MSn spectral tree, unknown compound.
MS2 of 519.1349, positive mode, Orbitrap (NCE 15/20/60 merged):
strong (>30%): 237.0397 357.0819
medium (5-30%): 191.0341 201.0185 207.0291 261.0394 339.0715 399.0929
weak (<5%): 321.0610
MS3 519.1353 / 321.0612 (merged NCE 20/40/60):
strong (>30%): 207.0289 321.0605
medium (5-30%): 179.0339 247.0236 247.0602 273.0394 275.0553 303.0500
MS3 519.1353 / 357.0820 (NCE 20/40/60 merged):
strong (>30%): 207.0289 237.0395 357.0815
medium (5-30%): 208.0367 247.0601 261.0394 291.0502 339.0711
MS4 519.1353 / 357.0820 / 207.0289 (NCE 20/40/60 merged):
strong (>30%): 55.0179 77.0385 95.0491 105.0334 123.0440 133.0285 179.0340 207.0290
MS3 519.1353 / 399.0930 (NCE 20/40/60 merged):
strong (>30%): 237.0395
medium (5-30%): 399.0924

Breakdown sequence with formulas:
C21H27O15+, minus C6H14O7 gives C15H13O8+
C21H27O15+, minus C6H10O5 gives C15H17O10+, minus C5H10O5 gives C10H7O5+
C21H27O15+, minus C4H8O4 gives C17H19O11+
Question: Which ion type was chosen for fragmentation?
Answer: [M+H]+
Question: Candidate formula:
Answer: C21H26O15
Question: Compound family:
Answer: Coumarins and derivatives / Coumarin glycosides
Question: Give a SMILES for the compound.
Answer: O=c1ccc2c(O)c(C3OC(CO)C(O)C(O)C3O)c(O)c(OC3OC(CO)C(O)C(O)C3O)c2o1
